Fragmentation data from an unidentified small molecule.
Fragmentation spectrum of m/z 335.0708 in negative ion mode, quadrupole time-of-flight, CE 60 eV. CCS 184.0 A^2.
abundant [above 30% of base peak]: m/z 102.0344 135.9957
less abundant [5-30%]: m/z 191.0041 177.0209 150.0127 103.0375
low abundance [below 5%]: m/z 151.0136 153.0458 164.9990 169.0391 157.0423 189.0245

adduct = [M-H]-
formula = C18H13ClN4O
smiles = Cc1c(NC(=O)c2cccc(C#N)c2)cnn1-c1ccc(Cl)cc1
